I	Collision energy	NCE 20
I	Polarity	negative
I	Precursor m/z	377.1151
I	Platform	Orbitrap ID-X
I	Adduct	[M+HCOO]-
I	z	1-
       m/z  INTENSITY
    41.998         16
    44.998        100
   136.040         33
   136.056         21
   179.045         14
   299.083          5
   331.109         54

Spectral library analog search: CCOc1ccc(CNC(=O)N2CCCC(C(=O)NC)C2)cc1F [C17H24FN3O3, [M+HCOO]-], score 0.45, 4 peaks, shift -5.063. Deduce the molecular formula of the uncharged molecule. C17H17FN2O4. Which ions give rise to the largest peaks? 331.109 C17H16FN2O4-, 299.083 C16H12FN2O3-, 44.998 CHO2-, 41.998 CNO-. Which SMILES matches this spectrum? C1Oc2ccc(NC(=O)NCC(OC)c3cccc(F)c3)cc2O1.
